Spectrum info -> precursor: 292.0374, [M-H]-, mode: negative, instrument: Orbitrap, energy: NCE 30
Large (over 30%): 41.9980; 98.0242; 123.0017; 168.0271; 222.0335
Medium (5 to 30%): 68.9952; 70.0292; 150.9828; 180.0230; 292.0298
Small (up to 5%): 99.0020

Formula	C10H10F3N3O2S
Fragments	222.0335 C9H8N3O2S-, 180.0230 C7H6N3OS-, 98.0242 C4H4NO2-, 68.9952 CF3-, 41.9980 CNO-
Smiles	CC(O)(CNC(=O)c1csc2cncn12)C(F)(F)F
